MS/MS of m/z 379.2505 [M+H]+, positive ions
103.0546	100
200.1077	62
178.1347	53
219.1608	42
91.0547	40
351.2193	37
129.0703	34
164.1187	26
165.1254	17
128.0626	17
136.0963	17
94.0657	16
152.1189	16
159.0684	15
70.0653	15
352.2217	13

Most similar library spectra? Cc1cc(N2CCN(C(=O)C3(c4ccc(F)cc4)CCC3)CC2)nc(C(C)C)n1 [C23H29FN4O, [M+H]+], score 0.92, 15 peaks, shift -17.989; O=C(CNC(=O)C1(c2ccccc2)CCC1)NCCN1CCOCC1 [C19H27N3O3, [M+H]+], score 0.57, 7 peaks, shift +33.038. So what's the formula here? C23H30N4O. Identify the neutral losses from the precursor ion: C2H4 (ethylene) to 351.2193. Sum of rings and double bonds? 11. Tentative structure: Cc1cc(N2CCN(C(=O)C3(c4ccccc4)CCC3)CC2)nc(C(C)C)n1. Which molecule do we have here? 4-methyl-6-[4-(1-phenylcyclobutanecarbonyl)piperazin-1-yl]-2-(propan-2-yl)pyrimidine. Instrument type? Bruker timsTOF Pro 2. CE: 60 eV. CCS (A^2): 198.8.
